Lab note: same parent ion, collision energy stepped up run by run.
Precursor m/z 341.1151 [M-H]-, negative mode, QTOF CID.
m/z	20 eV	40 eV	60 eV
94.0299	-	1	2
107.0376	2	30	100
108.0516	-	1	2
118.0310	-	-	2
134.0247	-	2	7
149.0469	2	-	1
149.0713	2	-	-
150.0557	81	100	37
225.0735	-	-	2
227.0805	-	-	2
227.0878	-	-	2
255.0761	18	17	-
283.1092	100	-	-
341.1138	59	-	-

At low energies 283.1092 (C16H15N2O3-) dominates the spectrum; 107.0376 (C6H5NO-) does so at high energies.
FRAGMENTS: 283.1092 C16H15N2O3-, 255.0761 C14H11N2O3-, 150.0557 C8H8NO2-, 107.0376 C6H5NO-
FORMULA: C18H18N2O5
SMILES: CC(=O)Nc1ccc(OCC(=O)Nc2ccc3c(c2)OCCO3)cc1
